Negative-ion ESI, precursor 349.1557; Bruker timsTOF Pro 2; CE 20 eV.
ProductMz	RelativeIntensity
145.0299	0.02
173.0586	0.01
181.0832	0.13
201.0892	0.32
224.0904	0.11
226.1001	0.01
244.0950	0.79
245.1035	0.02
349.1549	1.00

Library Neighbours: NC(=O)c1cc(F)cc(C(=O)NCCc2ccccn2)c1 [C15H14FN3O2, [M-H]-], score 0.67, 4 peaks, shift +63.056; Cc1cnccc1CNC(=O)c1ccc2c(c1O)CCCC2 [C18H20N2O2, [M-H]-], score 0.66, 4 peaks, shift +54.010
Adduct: [M-H]-
Formula: C19H21F3N2O
Fragments: 244.0950 C12H13F3NO-; 224.0904 C12H12F2NO-
Smiles: CC(NC(=O)C(C)C(N)c1ccccc1)c1cccc(C(F)(F)F)c1
